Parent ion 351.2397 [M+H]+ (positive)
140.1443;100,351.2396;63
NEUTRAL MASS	350.2318
CANDIDATE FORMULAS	C15H31FN4O4 (-1.5 ppm), C18H30N4O3 (+1.8 ppm), C13H31ClN8O (+4.2 ppm), C18H35FO3S (+9.5 ppm); 20 CHNOPSFCl formulas within 10 ppm
FORMULA	C18H30N4O3
FRAGMENTS	140.1443 C9H18N+
SMILES	N1(C(C(=O)N2CC(OC)CC2c2nnc(C)o2)C(C)C)CCCCC1
NAME	1-[(2R,4S)-4-methoxy-2-(5-methyl-1,3,4-oxadiazol-2-yl)pyrrolidin-1-yl]-3-methyl-2-(piperidin-1-yl)butan-1-one
INSTRUMENT	Bruker timsTOF Pro 2
COLLISION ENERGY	20 eV
CCS	180.7
